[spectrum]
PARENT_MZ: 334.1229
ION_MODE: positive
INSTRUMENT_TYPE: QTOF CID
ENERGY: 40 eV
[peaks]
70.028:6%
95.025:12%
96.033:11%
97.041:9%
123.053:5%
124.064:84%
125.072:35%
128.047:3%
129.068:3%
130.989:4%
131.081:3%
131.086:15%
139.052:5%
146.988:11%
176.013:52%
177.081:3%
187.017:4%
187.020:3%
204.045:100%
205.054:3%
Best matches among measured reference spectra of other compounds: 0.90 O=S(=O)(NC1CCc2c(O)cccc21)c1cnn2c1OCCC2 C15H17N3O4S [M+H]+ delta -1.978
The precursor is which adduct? [M+H]+
Neutral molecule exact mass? 333.1147
Proposed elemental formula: C16H19N3O3S
Write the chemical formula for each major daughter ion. 130.989 C3H3N2O2S+; 123.053 C6H7N2O+
In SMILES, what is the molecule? C1Cc2ccccc2C(NS(=O)(=O)c2cnn3c2OCCC3)C1
